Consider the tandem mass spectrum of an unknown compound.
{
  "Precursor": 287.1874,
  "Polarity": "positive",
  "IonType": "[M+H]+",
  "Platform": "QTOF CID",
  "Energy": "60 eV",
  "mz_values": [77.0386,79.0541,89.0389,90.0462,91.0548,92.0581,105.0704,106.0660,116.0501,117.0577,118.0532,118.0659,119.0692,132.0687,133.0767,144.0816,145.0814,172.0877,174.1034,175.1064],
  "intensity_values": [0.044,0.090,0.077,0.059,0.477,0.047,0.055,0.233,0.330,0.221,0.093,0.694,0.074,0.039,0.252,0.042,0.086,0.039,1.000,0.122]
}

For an [M+H]+ ion, the uncharged species has mass 287.1874 - 1.0073 = 286.1801 Da.
10 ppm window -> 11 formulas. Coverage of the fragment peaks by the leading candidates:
C13H23FN4O2 -1.3 ppm, 32%
C16H22N4O +2.7 ppm, 90%
C9H19FN10 +8.1 ppm, 84%
C16H22N4O accounts for the largest share of fragment intensity and is selected (+2.7 ppm, RDBE 8).
What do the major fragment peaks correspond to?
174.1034 C10H12N3+, loss of C6H11NO
172.0877 C10H10N3+, loss of C6H13NO
91.0548 C7H7+, loss of C9H16N4O
90.0462 C7H6+, loss of C9H17N4O
89.0389 C7H5+, loss of C9H18N4O
79.0541 C6H7+, loss of C10H16N4O
77.0386 C6H5+, loss of C10H18N4O; phenyl
Rough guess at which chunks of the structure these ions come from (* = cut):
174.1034 *n1nc(C)nc1-c1cccc(C)c1
172.0877 *n1nc(C)nc1-c1cccc(C)c1
91.0548 *c1cccc(C)c1
90.0462 *c1cccc(C)c1
Taken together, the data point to Cc1cccc(-c2nc(C)nn2CC(=O)NCC(C)C)c1 (C16H22N4O).
